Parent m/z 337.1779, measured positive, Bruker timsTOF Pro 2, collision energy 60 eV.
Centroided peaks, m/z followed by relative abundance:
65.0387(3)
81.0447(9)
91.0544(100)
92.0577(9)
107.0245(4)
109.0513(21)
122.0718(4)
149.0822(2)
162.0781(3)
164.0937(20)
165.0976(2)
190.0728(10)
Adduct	[M+H]+
Formula	C18H20N6O
Smiles	Cc1nc2ncnn2c(NC2CC(=O)N(Cc3ccccc3)C2)c1C
